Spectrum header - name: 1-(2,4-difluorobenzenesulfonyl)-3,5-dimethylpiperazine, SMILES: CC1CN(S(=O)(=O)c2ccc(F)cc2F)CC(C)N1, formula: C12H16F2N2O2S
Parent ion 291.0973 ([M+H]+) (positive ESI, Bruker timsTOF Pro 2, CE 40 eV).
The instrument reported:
m/z 71.0736/4, 72.0812/2, 84.0812/2, 99.0923/100, 113.1079/7, 176.9821/4
